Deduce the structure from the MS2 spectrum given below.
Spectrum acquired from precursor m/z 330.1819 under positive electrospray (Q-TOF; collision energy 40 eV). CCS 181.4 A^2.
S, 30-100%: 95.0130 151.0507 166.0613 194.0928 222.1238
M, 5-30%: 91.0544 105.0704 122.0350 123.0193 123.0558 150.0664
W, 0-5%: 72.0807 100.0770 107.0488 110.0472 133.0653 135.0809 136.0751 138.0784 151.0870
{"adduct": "[M+H]+", "precursor_ion": "C18H24N3O3+", "fragments": "222.1238 C11H16N3O2+, 194.0928 C9H12N3O2+, 166.0613 C7H8N3O2+, 151.0507 C7H7N2O2+, 95.0130 C5H3O2+", "formula": "C18H23N3O3", "rdbe": "9", "smiles": "CCN(CCOc1ccccc1C)C(=O)c1ccc(=O)n(CC)n1"}
